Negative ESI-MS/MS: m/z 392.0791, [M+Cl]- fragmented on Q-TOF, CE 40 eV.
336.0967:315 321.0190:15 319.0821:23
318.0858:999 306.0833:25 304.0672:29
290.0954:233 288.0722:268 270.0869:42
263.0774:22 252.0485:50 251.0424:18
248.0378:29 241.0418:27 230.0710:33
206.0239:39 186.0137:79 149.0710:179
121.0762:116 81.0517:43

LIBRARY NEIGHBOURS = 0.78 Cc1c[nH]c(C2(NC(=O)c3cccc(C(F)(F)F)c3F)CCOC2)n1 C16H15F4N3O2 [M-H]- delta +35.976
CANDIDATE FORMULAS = C16H15F4N3O2 (-1.0 ppm), C10H20ClF4N3O4 (+5.2 ppm), C16H23NO4S2 (+8.0 ppm), C10H18ClF2N7O3 (-8.6 ppm); 89 CHNOPSFCl formulas within 10 ppm
FORMULA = C16H15F4N3O2
FRAGMENTS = 336.0967 C16H13F3N3O2-, 318.0858 C16H11F3N3O-, 206.0239 C8H4F4NO-, 149.0710 C8H9N2O-, 121.0762 C7H9N2-
RDBE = 9
SMILES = Cc1c[nH]c(C2(NC(=O)c3cc(C(F)(F)F)ccc3F)CCOC2)n1
NAME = 2-fluoro-N-[3-(4-methyl-1H-imidazol-2-yl)oxolan-3-yl]-5-(trifluoromethyl)benzamide
